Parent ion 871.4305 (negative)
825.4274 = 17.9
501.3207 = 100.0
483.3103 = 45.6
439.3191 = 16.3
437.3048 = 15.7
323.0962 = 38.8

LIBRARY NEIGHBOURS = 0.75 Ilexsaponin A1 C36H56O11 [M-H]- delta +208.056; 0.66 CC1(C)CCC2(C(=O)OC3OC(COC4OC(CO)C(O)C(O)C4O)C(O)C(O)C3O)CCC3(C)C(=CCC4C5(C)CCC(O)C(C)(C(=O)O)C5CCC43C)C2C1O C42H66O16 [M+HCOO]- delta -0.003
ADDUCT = [M+HCOO]-
FORMULA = C42H66O16
PRECURSOR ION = C43H67O18-
FRAGMENTS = 501.3207 C30H45O6-, 483.3103 C30H43O5-, 323.0962 C12H19O10-
CLASS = Prenol lipids / Terpene glycosides
SMILES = CC1CCC2(C(=O)OC3OC(COC4OC(CO)C(O)C(O)C4O)C(O)C(O)C3O)CCC3(C)C(=CCC4C5(C)CCC(O)C(C)(C(=O)O)C5CCC43C)C2C1(C)O
INSTRUMENT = Orbitrap ID-X
COLLISION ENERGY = merged NCE 15/20/60
